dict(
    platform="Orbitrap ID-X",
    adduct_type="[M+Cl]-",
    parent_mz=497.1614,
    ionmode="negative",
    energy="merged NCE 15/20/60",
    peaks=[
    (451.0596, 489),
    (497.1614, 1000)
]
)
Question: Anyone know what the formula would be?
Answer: C25H26F4N2O2
Question: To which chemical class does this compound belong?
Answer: Quinolines and derivatives / Aminoquinolines and derivatives
Question: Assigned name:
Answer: Mapracorat
Question: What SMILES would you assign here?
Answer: Cc1ccc2c(NCC(O)(CC(C)(C)c3cc(F)cc4c3OCC4)C(F)(F)F)cccc2n1
